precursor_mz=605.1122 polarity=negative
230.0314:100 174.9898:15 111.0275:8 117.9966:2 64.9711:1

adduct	[2M-H]-
formula	C12H17NO4S2
fragments	230.0314 C9H12NO2S2-; 174.9898 C6H7O2S2-; 111.0275 C6H7S-
groups	carboxylic acid, sulfonamide, thiophene
smiles	Cc1cc(C)c(S(=O)(=O)N(CCC(=O)O)C2CC2)s1
instrument	Bruker timsTOF Pro 2
collision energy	60 eV
ccs	222.9
